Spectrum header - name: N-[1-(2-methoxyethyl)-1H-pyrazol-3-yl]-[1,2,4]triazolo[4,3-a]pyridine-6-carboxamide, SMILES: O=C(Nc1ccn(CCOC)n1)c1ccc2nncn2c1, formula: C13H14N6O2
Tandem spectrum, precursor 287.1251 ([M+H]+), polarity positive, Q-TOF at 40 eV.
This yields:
strong (>30%): 93.0450 [C5H5N2+] 120.0561 [C6H6N3+] 136.0509 [C6H6N3O+]
medium (5-30%): 118.0404 [C6H4N3+] 119.0481 146.0354 [C7H4N3O+] 168.0772 [C7H10N3O2+] 269.1154 [C13H13N6O+]
CCS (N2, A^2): 162.2
